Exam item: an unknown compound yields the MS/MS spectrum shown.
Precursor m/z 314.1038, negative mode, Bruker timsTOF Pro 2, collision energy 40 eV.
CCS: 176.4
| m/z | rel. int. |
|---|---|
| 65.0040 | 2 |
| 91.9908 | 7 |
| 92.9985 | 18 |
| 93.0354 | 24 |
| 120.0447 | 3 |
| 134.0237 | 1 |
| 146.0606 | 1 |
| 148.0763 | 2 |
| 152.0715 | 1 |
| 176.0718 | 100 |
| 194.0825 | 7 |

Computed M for [M-H]-: 314.1038 + 1.0073 = 315.1111
47 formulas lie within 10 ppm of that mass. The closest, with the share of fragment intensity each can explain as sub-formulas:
C10H17N7O3S -0.9 ppm, 100%
C17H17NO5 +1.3 ppm, 100%
C14H18FNO6 -2.3 ppm, 100%
C10H15ClFN9 -3.9 ppm, 100%
C12H18ClN5O3 +4.0 ppm, 100%
Tied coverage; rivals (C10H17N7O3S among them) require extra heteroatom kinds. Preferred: C17H17NO5, +1.3 ppm, RDBE 10.
Here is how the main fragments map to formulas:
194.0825 C10H12NO3-, loss of C7H4O2
176.0718 C10H10NO2-, loss of C7H6O3
120.0447 C7H6NO-, loss of C10H10O4
93.0354 C6H5O-, loss of C11H11NO4
92.9985 C5HO2-, loss of C12H15NO3
91.9908 C5O2-, loss of C12H16NO3
Final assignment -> 1-(5-phenoxyfuran-2-carbonyl)piperidine-2-carboxylic acid, C17H17NO5, C(=O)(O)C1CCCCN1C(=O)c1ccc(Oc2ccccc2)o1
